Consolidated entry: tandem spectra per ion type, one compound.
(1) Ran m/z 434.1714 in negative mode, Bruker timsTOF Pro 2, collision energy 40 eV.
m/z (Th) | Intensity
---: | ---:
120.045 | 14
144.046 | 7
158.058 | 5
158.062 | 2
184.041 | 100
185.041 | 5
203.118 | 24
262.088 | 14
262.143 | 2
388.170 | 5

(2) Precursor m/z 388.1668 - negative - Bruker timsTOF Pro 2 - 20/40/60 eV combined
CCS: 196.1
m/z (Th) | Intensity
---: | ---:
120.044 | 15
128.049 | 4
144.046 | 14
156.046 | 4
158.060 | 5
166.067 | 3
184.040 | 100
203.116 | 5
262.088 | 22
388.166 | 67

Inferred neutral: 389.1732 from 434.1714 as [M+HCOO]-, 389.1741 from 388.1668 as [M-H]-
Question: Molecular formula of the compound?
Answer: C23H23N3O3
Question: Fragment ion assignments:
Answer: from the [M+HCOO]- precursor, 388.170 C23H22N3O3-, 203.118 C12H15N2O-, 184.041 C11H6NO2-, 144.046 C9H6NO-, 120.045 C7H6NO-
Question: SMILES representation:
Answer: O=C(Cn1ccc(=O)c2ccccc21)N1CCCN(C(=O)c2ccccc2)CC1
Question: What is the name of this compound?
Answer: 1-[2-(4-benzoyl-1,4-diazepan-1-yl)-2-oxoethyl]-1,4-dihydroquinolin-4-one
